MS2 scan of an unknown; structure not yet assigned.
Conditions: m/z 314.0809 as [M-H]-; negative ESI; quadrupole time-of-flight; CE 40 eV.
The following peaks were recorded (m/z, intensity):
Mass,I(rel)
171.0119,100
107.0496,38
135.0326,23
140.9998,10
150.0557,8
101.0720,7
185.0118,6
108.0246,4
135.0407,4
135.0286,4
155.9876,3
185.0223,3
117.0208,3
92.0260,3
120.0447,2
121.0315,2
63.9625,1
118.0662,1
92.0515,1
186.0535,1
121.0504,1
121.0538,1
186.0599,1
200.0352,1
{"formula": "C12H17N3O5S", "groups": "amide; methoxy; sulfonamide; benzene ring", "smiles": "CNC(=O)CN(C)S(=O)(=O)c1ccc(OC)c(C(N)=O)c1"}
